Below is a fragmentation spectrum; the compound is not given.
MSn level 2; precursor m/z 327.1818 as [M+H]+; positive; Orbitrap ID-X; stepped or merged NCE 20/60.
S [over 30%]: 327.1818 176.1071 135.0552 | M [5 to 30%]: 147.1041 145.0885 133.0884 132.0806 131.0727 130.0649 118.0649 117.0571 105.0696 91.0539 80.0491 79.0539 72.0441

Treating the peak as [M+H]+ leaves a neutral of 327.1818 - 1.0073 = 326.1745 Da.
Of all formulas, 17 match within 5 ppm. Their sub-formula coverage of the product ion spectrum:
C18H22N4O2 +0.8 ppm, 100%
C15H23FN4O3 -2.7 ppm, 100%
C16H27N2O3P -4.3 ppm, 100%
C17H27ClN2O2 -4.9 ppm, 97%
Result: C18H22N4O2 (+0.8 ppm, RDBE 10). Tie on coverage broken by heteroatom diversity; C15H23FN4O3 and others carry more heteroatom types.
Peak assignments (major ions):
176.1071 C11H14NO+, loss of C7H9N3O
147.1041 C10H13N+, loss of C8H10N3O2
135.0552 C7H7N2O+, loss of C11H16N2O
132.0806 C9H10N+, loss of C9H13N3O2
117.0571 C8H7N+, loss of C10H16N3O2
91.0539 C7H7+, loss of C11H16N4O2; benzyl/tropylium
80.0491 C5H6N+, loss of C13H17N3O2
Match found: C18H22N4O2 / CNc1ccc(C(=O)NCc2cccc(N3CCOCC3)c2)cn1
